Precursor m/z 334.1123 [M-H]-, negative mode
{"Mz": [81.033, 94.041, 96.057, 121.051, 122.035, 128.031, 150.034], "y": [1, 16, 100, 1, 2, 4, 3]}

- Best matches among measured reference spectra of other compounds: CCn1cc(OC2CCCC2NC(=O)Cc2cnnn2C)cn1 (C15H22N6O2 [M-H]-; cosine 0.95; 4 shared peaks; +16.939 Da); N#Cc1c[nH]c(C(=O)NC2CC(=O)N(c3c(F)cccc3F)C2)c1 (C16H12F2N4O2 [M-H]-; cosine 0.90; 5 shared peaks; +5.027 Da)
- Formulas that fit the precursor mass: C15H15F2N5O2 (+0.6 ppm), C11H20F3NO7 (+1.2 ppm), C9H17F4N5O4 (-6.2 ppm), C14H25NO4S2 (-8.7 ppm); 59 CHNOPSFCl formulas within 10 ppm
- What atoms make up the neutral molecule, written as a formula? C15H15F2N5O2
- Identify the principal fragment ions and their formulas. 128.031 C6H4F2N-; 96.057 C4H6N3-; 94.041 C4H4N3-
- Record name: N-[1-(2,6-difluorophenyl)-5-oxopyrrolidin-3-yl]-2-(1-methyl-1H-1,2,3-triazol-5-yl)acetamide
- Structure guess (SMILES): Cn1nncc1CC(=O)NC1CC(=O)N(c2c(F)cccc2F)C1
- Instrument: Bruker timsTOF Pro 2
- Energy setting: 40 eV
- CCS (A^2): 180.3
